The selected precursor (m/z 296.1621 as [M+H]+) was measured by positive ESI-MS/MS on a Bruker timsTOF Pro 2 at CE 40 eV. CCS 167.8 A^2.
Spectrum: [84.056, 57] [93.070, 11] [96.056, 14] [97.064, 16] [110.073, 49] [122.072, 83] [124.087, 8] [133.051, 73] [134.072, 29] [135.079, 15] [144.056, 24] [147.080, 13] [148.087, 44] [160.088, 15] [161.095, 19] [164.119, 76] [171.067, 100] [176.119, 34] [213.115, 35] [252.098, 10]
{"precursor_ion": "C15H18N7+", "fragments": "171.067 C9H7N4+; 164.119 C9H14N3+; 133.051 C6H5N4+; 122.072 C6H8N3+; 84.056 C3H6N3+", "formula": "C15H17N7", "groups": "aniline nitrogen, nitrile, pyrrolidine, pyrimidine", "smiles": "Cc1n[nH]c(C2CN(c3ccnc(C#N)n3)CC2C2CC2)n1"}
